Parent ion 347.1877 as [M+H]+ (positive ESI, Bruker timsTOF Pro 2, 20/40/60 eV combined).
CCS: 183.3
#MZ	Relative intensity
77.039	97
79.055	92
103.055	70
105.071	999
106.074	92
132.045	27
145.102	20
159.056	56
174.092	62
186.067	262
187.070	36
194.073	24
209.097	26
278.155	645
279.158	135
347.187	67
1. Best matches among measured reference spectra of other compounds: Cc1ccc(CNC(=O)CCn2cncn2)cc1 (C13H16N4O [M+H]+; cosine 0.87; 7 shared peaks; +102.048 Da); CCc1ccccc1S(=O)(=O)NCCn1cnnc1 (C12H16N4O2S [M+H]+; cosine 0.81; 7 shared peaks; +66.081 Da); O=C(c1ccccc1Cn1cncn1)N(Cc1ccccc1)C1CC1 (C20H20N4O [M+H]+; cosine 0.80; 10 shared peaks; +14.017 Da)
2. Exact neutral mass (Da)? 346.1794
3. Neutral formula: C21H22N4O
4. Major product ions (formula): 278.155 C19H20NO+; 186.067 C10H8N3O+; 174.092 C11H12NO+; 105.071 C8H9+; 103.055 C8H7+; 79.055 C6H7+; 77.039 C6H5+
5. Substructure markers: 77.039 = phenyl
6. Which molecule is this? N-cyclopropyl-N-[(3-methylphenyl)methyl]-2-[(1H-1,2,4-triazol-1-yl)methyl]benzamide
7. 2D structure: c1c(C)cccc1CN(C(=O)c1ccccc1Cn1cncn1)C1CC1
